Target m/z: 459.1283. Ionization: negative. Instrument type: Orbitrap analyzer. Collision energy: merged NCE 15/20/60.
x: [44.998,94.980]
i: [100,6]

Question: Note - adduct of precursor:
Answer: [M+HCOO]-
Question: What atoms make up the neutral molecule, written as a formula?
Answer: C22H22O8
Question: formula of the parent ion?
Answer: C23H23O10-
Question: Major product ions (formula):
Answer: 44.998 CHO2-
Question: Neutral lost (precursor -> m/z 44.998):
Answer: C22H22O8
Question: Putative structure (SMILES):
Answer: COc1cc(C2c3cc4c(cc3C(O)C3COC(=O)C23)OCO4)cc(OC)c1OC
Question: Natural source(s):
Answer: Sinopodophyllum hexandrum, Podophyllum peltatum, Dysosma pleiantha, Linum flavum and others
